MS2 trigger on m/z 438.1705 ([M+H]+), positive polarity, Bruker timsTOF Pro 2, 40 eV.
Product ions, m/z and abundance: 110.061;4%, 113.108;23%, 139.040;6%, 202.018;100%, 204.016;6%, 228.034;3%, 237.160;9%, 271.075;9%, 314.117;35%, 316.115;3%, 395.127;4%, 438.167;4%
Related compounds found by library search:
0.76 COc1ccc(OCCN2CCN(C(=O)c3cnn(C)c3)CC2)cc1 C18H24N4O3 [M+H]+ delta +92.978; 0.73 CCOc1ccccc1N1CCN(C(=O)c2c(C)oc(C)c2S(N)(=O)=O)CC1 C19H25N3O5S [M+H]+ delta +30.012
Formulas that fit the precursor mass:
C20H27N3O6S (+2.7 ppm), C21H20FN7O3 (+4.7 ppm), C13H24FN9O5S (+6.2 ppm); 184 CHNOPSFCl formulas within 10 ppm
Empirical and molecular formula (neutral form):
C20H27N3O6S
Give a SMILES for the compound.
COc1cccc(OCCN2CCN(C(=O)c3c(C)oc(C)c3S(N)(=O)=O)CC2)c1
Any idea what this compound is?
4-{4-[2-(3-methoxyphenoxy)ethyl]piperazine-1-carbonyl}-2,5-dimethylfuran-3-sulfonamide
